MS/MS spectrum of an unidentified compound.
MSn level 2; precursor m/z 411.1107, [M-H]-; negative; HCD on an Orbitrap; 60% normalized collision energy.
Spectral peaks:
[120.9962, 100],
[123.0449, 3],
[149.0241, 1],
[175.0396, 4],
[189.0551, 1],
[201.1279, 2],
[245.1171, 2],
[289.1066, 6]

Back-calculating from [M-H]-, 411.1107 + 1.0073 yields a neutral mass of 412.1180 Da.
My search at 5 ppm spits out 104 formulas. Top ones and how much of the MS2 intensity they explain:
C16H22ClN6O3P +0.1 ppm, 100%
C20H25FO4S2 +0.4 ppm, 100%
C13H25N4O7PS -0.4 ppm, 100%
C12H21FN6O7S +0.8 ppm, 100%
C19H24O8S -2.9 ppm, 100%
Fragment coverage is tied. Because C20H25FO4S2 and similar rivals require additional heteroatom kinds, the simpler C19H24O8S is chosen (-2.9 ppm; RDBE 8).
Here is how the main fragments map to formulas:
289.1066 C16H17O5-, loss of C3H6O3S
120.9962 C3H5O3S-, loss of C16H18O5
Fragment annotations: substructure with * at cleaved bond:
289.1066 *C1CCCC(C)OC(=O)Cc2cc(O)cc(O)c2C(=O)C1
120.9962 *SCC(O)C(=O)O
Matched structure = Sumalarin C, C19H24O8S, CC1CCCC(SCC(O)C(=O)O)CC(=O)c2c(O)cc(O)cc2CC(=O)O1
Where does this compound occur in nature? Penicillium sumatraense
